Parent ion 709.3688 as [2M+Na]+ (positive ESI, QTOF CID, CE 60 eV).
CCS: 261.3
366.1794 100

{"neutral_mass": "343.1896", "formula": "C19H25N3O3", "groups": "imide, urea, benzene ring", "smiles": "O=C(NCCCN1C(=O)CCC1=O)NC1CCCCc2ccccc21", "name": "3-[3-(2,5-dioxopyrrolidin-1-yl)propyl]-1-{6,7,8,9-tetrahydro-5H-benzo[7]annulen-5-yl}urea"}
